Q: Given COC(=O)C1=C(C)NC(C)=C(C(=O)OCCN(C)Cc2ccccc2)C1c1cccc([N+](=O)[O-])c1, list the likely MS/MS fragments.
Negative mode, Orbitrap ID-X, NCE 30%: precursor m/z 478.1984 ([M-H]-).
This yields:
45.993  17
92.027  17
108.022  3
122.025  100
140.035  4
166.014  4
208.061  5
224.071  12
268.061  3
295.071  8
298.058  3
313.082  8
355.165  24
428.160  2
446.170  3
478.196  9
